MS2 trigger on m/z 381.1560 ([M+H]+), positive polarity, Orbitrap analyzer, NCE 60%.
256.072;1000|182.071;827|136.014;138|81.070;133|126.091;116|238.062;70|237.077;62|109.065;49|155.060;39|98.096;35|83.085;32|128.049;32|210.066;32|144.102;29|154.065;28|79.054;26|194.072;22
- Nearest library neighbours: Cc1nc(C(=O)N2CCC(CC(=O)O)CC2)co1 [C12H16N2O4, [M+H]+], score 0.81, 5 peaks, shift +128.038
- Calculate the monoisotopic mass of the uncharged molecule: 380.1485
- Candidate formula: C20H20N4O4
- What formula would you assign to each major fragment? 238.062 C13H8N3O2+, 237.077 C13H9N4O+, 182.071 C11H8N3+, 126.091 C7H12NO+, 81.070 C6H9+
- Candidate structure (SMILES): O=C(NC1CCCCC1C(=O)O)c1c[nH]n2c(=O)cc(-c3ccccc3)nc12
